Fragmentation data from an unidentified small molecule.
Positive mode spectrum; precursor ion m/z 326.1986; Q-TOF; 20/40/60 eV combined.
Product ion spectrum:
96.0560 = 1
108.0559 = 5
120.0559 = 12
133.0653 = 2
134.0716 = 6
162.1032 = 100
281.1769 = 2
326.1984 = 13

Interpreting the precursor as [M+H]+ gives M = 326.1986 - 1.0073, i.e. 325.1913 Da.
19 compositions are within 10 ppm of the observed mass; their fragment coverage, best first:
C15H24FN5O2 -0.2 ppm, 100%
C16H28N3O2P -1.8 ppm, 100%
C17H28ClN3O -2.4 ppm, 100%
C18H23N5O +3.3 ppm, 100%
C17H27NO5 +7.4 ppm, 100%
Fragment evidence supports C18H23N5O and C17H27NO5 equally; accepted formula C18H23N5O at +3.3 ppm with RDBE 10.
Explaining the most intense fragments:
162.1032 C9H12N3+, loss of C9H12N2O
134.0716 C7H8N3+, loss of C11H16N2O
120.0559 C6H6N3+, loss of C12H18N2O
108.0559 C5H6N3+, loss of C13H18N2O
For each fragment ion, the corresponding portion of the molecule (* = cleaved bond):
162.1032 *CC1CCCN1c1cccnn1
134.0716 *CCCN(*)c1cccnn1
120.0559 *CCN(*)c1cccnn1
108.0559 *CN(*)c1cccnn1
What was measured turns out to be CN(CC1CCCN1c1cccnn1)C(C(N)=O)c1ccccc1, i.e. C18H23N5O.
